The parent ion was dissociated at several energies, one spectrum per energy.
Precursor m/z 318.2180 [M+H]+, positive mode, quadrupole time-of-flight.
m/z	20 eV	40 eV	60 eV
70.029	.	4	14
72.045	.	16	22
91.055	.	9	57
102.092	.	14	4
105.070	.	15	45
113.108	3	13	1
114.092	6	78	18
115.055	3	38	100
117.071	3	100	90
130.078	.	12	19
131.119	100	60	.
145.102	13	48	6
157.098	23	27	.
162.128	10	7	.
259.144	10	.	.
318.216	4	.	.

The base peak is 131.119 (C6H15N2O+) when the collision energy is low and 115.055 (C9H7+) when it is high.
{"formula": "C18H27N3O2", "name": "3-[({[1-(2-methylphenyl)cyclopropyl]methyl}carbamoyl)amino]-N-(propan-2-yl)propanamide", "smiles": "Cc1ccccc1C1(CNC(=O)NCCC(=O)NC(C)C)CC1"}
